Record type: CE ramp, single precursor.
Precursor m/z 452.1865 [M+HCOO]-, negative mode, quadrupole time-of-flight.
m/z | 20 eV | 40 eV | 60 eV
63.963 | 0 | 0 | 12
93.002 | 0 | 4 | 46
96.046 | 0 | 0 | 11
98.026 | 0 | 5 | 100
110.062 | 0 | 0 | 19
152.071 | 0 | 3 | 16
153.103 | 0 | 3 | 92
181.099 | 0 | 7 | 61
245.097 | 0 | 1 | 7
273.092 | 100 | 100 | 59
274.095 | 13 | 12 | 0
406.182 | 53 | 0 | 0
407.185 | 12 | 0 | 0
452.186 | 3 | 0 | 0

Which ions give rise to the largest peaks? 406.182 C20H28N3O4S-; 181.099 C9H13N2O2-; 153.103 C8H13N2O-; 152.071 C8H10NO2-; 110.062 C6H8NO-; 98.026 C4H4NO2-; 96.046 C5H6NO-; 93.002 C2H5O2S-
Give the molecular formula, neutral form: C20H29N3O4S
Best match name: N-[1-(ethanesulfonyl)piperidin-4-yl]-1-(2-ethylphenyl)-5-oxopyrrolidine-3-carboxamide
Enter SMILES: C1CC(NC(=O)C2CC(=O)N(c3ccccc3CC)C2)CCN1S(=O)(=O)CC
